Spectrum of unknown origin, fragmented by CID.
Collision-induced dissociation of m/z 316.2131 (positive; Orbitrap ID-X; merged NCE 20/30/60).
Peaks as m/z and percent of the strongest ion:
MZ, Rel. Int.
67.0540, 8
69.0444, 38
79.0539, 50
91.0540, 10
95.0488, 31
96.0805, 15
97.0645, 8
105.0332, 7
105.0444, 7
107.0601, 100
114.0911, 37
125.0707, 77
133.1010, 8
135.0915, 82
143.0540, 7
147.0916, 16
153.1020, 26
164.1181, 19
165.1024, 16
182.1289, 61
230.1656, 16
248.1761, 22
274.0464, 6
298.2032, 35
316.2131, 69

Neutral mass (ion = [M+H]+): 316.2131 - 1.0073 = 315.2058 Da.
Entry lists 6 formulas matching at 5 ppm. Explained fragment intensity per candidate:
C17H25N5O -0.3 ppm, 98%
C17H33NS2 +1.2 ppm, 10%
C14H26FN5O2 -3.9 ppm, 89%
C16H29NO5 +4.0 ppm, 21%
Preferred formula C17H25N5O -- -0.3 ppm, RDBE 8, strongest fragment support.
Peak-by-peak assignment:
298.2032 C17H24N5+, loss of water (H2O)
182.1289 C9H16N3O+, loss of C8H10N2
153.1020 C8H13N2O+, loss of C9H13N3
135.0915 C8H11N2+, loss of C9H15N3O
114.0911 C6H12NO+, loss of C11H14N4
107.0601 C6H7N2+, loss of C11H19N3O
95.0488 C6H7O+, loss of C11H19N5
79.0539 C6H7+, loss of C11H19N5O
69.0444 C3H5N2+, loss of C14H21N3O
Bond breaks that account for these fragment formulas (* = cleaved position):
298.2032 *C1CC(Cn2cccn2)CC1NCc1cc(C2CCC2)[nH]n1
182.1289 *NC1CC(Cn2cccn2)CC1O
153.1020 *CC(CC(*)O)Cn1cccn1
135.0915 *Cc1cc(C2CCC2)[nH]n1
The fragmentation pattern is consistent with OC1CC(Cn2cccn2)CC1NCc1cc(C2CCC2)[nH]n1, formula C17H25N5O.
